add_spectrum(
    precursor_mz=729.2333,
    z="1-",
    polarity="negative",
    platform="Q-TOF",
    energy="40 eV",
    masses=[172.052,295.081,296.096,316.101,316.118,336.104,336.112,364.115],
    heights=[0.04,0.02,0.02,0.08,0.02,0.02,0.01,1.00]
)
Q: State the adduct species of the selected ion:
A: [2M-H]-
Q: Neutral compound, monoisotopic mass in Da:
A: 365.1212
Q: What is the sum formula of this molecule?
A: C15H14F3N7O
Q: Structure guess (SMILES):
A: Cc1nn(CC(F)(F)F)cc1C(=O)Nc1cccc(-n2nnnc2C)c1
Q: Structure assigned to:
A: 3-methyl-N-[3-(5-methyl-1H-1,2,3,4-tetrazol-1-yl)phenyl]-1-(2,2,2-trifluoroethyl)-1H-pyrazole-4-carboxamide
